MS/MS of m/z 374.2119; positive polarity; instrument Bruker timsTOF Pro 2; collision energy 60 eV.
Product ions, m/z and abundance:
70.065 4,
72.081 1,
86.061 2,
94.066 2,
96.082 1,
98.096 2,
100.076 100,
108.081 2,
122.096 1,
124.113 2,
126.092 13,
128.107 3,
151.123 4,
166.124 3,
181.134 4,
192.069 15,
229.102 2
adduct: [M+H]+
formula: C17H31N3O4S
smiles: O=S(=O)(CCCN1CCOCC1)N1CC2(CCNCC2)C2COCC21
